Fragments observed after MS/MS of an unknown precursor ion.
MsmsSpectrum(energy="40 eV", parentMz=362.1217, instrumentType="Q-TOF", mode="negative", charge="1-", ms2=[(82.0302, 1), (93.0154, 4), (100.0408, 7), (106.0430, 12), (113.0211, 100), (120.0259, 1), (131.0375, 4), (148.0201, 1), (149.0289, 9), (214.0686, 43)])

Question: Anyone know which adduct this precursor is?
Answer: [M-H]-
Question: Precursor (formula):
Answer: C19H18F2NO4-
Question: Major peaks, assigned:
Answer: 214.0686 C10H10F2NO2-, 113.0211 C6H3F2-, 106.0430 C7H6O-, 100.0408 C4H6NO2-
Question: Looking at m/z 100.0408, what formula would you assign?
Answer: C4H6NO2-
Question: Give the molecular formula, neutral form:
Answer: C19H19F2NO4
Question: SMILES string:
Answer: COc1ccc(CC(=O)N(CCC(=O)O)Cc2cccc(F)c2F)cc1
